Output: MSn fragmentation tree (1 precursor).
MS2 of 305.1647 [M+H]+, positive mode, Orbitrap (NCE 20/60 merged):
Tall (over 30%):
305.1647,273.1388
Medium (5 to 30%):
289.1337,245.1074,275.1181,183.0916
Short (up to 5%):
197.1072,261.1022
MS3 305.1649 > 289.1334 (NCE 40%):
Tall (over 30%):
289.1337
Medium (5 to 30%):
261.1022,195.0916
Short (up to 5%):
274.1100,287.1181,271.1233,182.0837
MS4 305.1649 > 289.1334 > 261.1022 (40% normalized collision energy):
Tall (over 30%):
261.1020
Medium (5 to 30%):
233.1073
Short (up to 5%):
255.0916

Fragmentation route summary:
C20H21N2O+ -(CH4)-> C19H17N2O+ -(C2H4)-> C17H13N2O+
formula: C20H20N2O
smiles: COc1ccccc1Nc1c2c(nc3ccccc13)CCCC2
